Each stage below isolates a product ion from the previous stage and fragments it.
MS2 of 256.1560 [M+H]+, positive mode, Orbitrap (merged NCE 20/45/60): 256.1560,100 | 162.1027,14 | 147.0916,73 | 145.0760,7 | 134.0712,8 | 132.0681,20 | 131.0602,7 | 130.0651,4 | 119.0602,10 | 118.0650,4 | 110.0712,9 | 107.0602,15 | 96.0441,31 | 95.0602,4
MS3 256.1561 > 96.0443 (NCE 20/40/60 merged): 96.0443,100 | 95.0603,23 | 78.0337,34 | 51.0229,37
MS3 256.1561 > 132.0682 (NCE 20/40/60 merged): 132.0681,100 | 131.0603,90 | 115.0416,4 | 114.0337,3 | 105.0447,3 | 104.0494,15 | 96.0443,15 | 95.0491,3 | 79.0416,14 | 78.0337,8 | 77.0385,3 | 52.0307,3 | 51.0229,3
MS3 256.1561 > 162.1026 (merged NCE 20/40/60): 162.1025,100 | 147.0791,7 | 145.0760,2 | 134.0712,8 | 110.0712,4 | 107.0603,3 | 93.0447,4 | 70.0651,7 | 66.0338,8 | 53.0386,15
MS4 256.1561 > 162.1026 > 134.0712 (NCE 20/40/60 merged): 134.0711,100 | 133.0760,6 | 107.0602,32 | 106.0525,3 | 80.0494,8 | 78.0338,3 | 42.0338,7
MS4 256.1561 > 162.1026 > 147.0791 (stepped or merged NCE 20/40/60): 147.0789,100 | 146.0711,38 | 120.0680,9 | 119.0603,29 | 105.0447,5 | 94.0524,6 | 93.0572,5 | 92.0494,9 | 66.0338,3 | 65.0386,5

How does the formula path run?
C14H18N5+ -(C6H10N3)-> C8H8N2+
C14H18N5+ -(C5H6N2)-> C9H12N3+ -(C2H4)-> C7H8N3+
C14H18N5+ -(C5H6N2)-> C9H12N3+ -(CH3)-> C8H9N3+
Question: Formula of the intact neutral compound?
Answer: C14H17N5
Question: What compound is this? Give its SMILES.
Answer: Cc1cc(NC2CCN(c3ccccn3)C2)ncn1
